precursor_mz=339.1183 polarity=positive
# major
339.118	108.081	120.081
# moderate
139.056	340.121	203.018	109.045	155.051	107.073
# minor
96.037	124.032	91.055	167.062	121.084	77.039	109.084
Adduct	[M+H]+
Formula	C16H19FN2O3S
Fragments	203.018 C8H8FO3S+, 139.056 C8H8FO+, 124.032 C7H5FO+, 120.081 C8H10N+, 109.045 C7H6F+, 108.081 C7H10N+, 107.073 C7H9N+, 96.037 C6H5F+
Smiles	Cc1c(S(=O)(=O)NCCc2ccncc2C)ccc(OC)c1F
Instrument	Bruker timsTOF Pro 2
Collision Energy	20/40/60 eV combined
Ccs	178.0
